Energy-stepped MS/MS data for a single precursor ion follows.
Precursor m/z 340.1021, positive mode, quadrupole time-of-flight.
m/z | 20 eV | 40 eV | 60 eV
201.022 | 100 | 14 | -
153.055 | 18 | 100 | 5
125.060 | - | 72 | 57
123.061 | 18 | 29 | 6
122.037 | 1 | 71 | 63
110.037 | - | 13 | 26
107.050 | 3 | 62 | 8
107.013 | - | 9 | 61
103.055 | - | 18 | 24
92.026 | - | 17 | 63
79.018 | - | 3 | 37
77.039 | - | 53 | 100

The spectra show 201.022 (C8H9O4S+) as the strongest signal at low energy, with 77.039 (C6H5+) taking its place at high energy.
ADDUCT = [M+H]+
FRAGMENTS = 201.022 C8H9O4S+, 125.060 C7H9O2+, 123.061 C8H8F+, 107.050 C7H7O+, 103.055 C8H7+, 92.026 C6H4O+, 77.039 C6H5+
FORMULA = C16H18FNO4S
SMILES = COc1ccc(S(=O)(=O)NCCc2ccc(F)cc2)c(OC)c1
